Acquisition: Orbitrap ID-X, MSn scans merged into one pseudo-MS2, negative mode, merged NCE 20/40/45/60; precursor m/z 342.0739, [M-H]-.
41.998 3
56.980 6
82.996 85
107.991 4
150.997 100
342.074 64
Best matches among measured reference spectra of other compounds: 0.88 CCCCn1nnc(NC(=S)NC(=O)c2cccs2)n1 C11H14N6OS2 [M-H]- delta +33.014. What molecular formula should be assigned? C17H17N3OS2. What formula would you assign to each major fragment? 107.991 C5H2NS-; 82.996 C4H3S-; 41.998 CNO-. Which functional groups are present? amide; benzene ring; thiophene. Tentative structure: CC(C)(C)c1ccc(-c2nnc(NC(=O)c3cccs3)s2)cc1.
